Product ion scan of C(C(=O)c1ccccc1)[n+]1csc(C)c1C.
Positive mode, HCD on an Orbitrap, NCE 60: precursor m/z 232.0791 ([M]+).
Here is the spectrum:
[
1) 65.0383|52
2) 68.0491|169
3) 86.0181|36
4) 91.0538|1000 (C7H7+)
5) 105.0332|27 (C7H5O+)
6) 127.0447|128 (C6H9NS+)
]
